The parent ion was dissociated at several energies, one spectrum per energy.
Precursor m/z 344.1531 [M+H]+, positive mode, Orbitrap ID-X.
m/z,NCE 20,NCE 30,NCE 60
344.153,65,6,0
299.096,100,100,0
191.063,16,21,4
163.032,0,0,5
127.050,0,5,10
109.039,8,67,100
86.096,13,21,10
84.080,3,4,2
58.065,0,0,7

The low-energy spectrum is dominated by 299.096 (C15H15N4OS+), the high-energy spectrum by 109.039 (C5H5N2O+).
formula: C17H21N5OS
smiles: N(C)(C)CCCN(C(=O)c1ccn(C)n1)c1nc2ccccc2s1
